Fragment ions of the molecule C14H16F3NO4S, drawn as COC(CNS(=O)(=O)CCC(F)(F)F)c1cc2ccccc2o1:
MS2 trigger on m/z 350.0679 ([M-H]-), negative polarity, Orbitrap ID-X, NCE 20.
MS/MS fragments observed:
63.9624   30 | 64.9702   34 | 82.9608   53 | 161.0609   53 | 190.0875   69 | 254.0493   1000 | 330.0620   22 | 350.0682   26
